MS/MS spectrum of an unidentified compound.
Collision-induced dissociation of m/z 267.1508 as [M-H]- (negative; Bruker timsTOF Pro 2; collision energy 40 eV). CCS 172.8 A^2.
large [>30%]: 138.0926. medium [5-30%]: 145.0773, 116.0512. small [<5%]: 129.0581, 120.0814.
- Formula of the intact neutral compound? C17H20N2O
- Write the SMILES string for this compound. O=C(NCc1cc2ccccc2[nH]1)C1CC2CCC1C2
